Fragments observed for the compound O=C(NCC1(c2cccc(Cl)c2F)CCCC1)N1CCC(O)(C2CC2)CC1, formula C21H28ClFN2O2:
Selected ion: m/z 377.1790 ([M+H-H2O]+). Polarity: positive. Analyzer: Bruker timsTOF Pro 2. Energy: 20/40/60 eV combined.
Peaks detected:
79.0549/110 82.0657/166 93.0706/91 95.0862/281 96.0812/60 107.0863/74 108.0811/97 124.1125/603 143.0065/452 150.0917/74 283.1015/127 377.1797/999
Ion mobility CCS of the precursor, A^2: 191.4
